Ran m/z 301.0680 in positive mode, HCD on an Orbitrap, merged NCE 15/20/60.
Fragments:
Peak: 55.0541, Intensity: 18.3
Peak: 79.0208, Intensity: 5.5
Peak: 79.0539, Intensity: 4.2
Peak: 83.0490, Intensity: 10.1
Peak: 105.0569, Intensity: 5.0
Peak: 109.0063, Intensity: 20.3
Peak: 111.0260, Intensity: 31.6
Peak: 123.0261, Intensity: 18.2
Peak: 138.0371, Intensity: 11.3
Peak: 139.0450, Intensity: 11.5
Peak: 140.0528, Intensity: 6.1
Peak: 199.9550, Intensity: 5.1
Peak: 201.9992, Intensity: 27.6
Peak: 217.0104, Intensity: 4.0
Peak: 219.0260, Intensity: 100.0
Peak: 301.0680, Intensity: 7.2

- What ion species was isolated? [M+H]+
- Give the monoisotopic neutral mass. 300.0602
- Formula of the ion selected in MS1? C12H17N2O3S2+
- m/z 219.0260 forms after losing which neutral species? C5H6O
- Anyone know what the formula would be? C12H16N2O3S2
- Top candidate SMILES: O=C(CC1CC1)NS(=O)(=O)N1CCc2sccc2C1
